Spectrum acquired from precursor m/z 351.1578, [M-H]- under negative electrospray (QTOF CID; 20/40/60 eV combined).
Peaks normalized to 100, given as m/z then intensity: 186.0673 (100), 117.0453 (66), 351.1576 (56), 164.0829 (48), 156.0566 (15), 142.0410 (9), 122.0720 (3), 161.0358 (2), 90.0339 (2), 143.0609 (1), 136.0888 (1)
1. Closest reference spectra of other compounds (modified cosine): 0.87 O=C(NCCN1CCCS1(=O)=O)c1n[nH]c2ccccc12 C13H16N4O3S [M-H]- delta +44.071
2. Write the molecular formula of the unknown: C18H20N6O2
3. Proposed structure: CN(C)c1nccc(C2CN(C(=O)c3n[nH]c4ccccc34)CCO2)n1
